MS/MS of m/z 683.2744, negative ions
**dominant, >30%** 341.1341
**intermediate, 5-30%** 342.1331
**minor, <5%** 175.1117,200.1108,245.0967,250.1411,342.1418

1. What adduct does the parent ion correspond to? [2M-H]-
2. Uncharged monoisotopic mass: 342.1413
3. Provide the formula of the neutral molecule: C16H23FN2O3S
4. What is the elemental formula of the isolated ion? C32H45F2N4O6S2-
5. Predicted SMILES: c1ccc(F)c(C(NC(=O)CNS(=O)(=O)CC)C2CCCC2)c1
6. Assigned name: N-[cyclopentyl(2-fluorophenyl)methyl]-2-ethanesulfonamidoacetamide
7. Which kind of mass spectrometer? Bruker timsTOF Pro 2
8. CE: 20/40/60 eV combined
9. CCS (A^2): 247.4
